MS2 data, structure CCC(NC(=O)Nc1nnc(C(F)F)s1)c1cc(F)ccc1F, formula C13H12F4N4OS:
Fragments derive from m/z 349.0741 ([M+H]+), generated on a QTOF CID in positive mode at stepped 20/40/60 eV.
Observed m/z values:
73.020 = 3%
93.026 = 3%
127.036 = 25% = C7H5F2+
132.003 = 11% = C3H3FN3S+
152.009 = 100% = C3H4F2N3S+
154.005 = 5%
155.067 = 4% = C9H9F2+
195.015 = 6% = C4H5F2N4OS+
